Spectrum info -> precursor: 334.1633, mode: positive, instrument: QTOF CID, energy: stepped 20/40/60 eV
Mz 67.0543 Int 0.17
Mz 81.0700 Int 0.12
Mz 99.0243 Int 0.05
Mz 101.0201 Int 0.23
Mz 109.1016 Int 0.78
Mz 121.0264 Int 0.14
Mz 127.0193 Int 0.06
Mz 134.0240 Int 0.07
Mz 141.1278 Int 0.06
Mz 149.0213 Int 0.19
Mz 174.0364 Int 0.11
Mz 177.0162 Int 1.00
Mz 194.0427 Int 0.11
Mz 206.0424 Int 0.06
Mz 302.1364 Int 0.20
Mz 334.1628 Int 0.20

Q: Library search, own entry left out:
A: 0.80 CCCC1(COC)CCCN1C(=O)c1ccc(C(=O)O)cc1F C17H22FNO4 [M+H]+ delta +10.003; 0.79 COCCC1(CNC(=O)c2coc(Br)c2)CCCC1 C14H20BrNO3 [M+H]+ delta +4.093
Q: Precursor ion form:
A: [M+H]+
Q: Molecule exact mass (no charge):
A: 333.1552
Q: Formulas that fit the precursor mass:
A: C16H22F3NO3 (+2.5 ppm), C19H21F2NO2 (+6.0 ppm), C22H20FNO (+9.4 ppm); 40 CHNOPSFCl formulas within 10 ppm
Q: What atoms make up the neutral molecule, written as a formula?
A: C16H22F3NO3
Q: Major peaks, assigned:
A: 302.1364 C15H19F3NO2+; 177.0162 C7H4F3O2+; 149.0213 C6H4F3O+; 121.0264 C5H4F3+; 109.1016 C8H13+; 101.0201 C5H3F2+; 81.0700 C6H9+; 67.0543 C5H7+
Q: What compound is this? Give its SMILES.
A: CCC1(CC)C(NC(=O)c2cc(C)oc2C(F)(F)F)CC1OC
